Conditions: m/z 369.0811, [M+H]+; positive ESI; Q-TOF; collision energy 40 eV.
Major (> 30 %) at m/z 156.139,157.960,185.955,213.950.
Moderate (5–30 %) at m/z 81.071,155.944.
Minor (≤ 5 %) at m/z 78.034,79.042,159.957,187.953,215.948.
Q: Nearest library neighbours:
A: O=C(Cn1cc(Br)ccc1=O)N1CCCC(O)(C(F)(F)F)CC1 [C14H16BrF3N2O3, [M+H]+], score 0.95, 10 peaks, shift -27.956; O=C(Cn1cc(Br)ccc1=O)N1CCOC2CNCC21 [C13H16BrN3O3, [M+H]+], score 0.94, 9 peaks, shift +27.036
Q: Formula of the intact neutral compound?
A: C16H21BrN2O3
Q: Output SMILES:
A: CCOC1CC2(CCN(C(=O)Cn3cc(Br)ccc3=O)C2)C1
Q: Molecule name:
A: 5-bromo-1-(2-{2-ethoxy-6-azaspiro[3.4]octan-6-yl}-2-oxoethyl)-1,2-dihydropyridin-2-one
